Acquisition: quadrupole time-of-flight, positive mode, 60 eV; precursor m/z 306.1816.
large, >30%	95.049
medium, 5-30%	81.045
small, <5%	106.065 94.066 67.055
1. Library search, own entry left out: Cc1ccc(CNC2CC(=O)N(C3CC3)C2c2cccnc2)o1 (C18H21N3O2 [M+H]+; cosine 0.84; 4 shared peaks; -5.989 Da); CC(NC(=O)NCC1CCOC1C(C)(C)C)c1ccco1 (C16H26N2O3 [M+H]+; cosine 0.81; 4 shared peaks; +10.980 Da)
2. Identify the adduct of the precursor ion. [M+H]+
3. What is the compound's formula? C16H23N3O3
4. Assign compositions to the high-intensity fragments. 95.049 C6H7O+, 81.045 C4H5N2+
5. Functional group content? methoxy; secondary amine; furan; pyrazole
6. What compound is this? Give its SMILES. COCCn1cc(C2OCCC2NCc2ccoc2C)cn1
